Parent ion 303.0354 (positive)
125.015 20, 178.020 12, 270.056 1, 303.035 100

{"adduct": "[M+H]+", "neutral_mass": "302.0281", "candidate_formulas": "C15H11ClN2OS (+0.2 ppm), C14H13Cl2FO2 (+1.5 ppm), C10H14ClF2O4P (-1.7 ppm), C11H12FN2O3PS (-3.0 ppm), C18H4F2N2O (-3.5 ppm); 31 CHNOPSFCl formulas within 5 ppm", "formula": "C15H11ClN2OS", "groups": "thioether, benzene ring, furan, aryl chloride", "smiles": "Clc1cccc(CSc2ccc(-c3ccco3)nn2)c1", "instrument": "Orbitrap ID-X", "collision_energy": "NCE 20"}
